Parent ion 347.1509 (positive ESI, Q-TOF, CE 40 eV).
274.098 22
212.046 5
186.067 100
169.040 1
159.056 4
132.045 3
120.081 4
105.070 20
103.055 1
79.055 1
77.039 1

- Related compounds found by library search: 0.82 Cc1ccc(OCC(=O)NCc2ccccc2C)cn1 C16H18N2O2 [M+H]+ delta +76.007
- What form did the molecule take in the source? [M+H]+
- Possible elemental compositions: C17H27FO2S2 (-0.1 ppm), C20H18N4O2 (+1.9 ppm), C10H24FN4O6P (+5.4 ppm); 72 CHNOPSFCl formulas within 10 ppm
- Molecular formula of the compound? C20H18N4O2
- Annotate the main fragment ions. 274.098 C17H12N3O+; 186.067 C10H8N3O+; 105.070 C8H9+
- RDBE: 14
- Structure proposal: CNC(=O)CC(Nc1ncnc2c1oc1ccccc12)c1ccccc1
